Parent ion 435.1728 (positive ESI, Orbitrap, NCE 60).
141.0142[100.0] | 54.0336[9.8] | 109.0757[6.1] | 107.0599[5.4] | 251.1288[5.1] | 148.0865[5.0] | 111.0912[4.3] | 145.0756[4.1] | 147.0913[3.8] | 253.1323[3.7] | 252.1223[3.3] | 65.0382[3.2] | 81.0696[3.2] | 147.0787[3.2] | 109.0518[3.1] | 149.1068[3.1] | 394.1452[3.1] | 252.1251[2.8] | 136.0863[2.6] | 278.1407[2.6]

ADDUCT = [M+H]+
FORMULA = C23H20F2N6O
FRAGMENTS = 141.0142 C7H3F2O+; 109.0757 C6H9N2+; 107.0599 C6H7N2+
SMILES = Cc1nn(-c2ccc(Nc3ccc(NC(=O)c4c(F)cccc4F)cc3)nn2)c(C)c1C
